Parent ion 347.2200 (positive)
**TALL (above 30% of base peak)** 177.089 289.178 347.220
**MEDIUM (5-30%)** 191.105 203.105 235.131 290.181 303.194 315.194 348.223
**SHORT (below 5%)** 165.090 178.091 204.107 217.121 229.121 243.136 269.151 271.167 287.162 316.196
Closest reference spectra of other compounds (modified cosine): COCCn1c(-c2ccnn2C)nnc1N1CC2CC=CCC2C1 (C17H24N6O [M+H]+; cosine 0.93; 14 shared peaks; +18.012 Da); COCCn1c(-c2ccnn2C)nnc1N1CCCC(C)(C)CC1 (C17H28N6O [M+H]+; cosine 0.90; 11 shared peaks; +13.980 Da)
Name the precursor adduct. [M+H]+
Possible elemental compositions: C17H26N6O2 (+2.9 ppm), C12H24F2N10 (-7.6 ppm), C18H31FO5 (-8.2 ppm), C19H35ClOS (+8.7 ppm); 28 CHNOPSFCl formulas within 10 ppm
Neutral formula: C17H26N6O2
So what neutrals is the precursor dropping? CH4O (methanol) to 315.194
Any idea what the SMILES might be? COCCn1c(-c2ccnn2C)nnc1N1CCC2(CCCOC2)C1
Instrument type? Bruker timsTOF Pro 2
CE: 40 eV
CCS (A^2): 182.8
